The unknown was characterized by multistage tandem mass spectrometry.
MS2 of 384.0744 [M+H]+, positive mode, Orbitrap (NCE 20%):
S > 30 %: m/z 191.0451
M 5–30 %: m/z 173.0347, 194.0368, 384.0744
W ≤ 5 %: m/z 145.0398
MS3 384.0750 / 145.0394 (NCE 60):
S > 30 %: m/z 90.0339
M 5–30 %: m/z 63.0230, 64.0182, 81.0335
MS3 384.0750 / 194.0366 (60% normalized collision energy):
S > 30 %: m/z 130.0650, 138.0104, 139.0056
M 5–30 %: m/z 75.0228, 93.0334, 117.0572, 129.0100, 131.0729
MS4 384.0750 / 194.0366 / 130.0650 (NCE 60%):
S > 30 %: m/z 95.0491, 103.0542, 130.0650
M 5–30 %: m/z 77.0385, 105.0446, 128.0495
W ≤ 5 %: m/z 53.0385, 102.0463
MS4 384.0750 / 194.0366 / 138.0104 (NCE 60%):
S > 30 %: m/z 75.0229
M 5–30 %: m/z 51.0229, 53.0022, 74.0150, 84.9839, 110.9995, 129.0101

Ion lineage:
C19H15ClN3O4+, minus C11H10ClNO3 gives C8H5N2O+
C19H15ClN3O4+, minus C9H6N2O3 gives C10H9ClNO+, minus CHClO gives C9H8N+
C19H15ClN3O4+, minus C9H6N2O3 gives C10H9ClNO+, minus C3H4O gives C7H5ClN+
Identify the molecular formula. C19H14ClN3O4. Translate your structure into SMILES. O=C(OC1CCN(c2ccccc2Cl)C1=O)c1n[nH]c(=O)c2ccccc12.
